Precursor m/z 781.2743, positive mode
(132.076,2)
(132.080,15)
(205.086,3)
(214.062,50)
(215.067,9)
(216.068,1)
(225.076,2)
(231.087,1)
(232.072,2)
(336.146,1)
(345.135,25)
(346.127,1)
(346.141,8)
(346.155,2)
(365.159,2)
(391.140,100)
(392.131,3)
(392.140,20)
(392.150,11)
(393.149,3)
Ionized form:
[2M+H]+
Which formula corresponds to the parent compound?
C21H18N4O4
Which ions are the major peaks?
391.140 C21H19N4O4+; 345.135 C20H17N4O2+; 214.062 C11H8N3O2+
Please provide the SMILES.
NC(=O)c1cc(C(=O)N2Cc3ccccc3CC2C(=O)O)nn1-c1ccccc1
MS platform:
Bruker timsTOF Pro 2
Energy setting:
20/40/60 eV combined
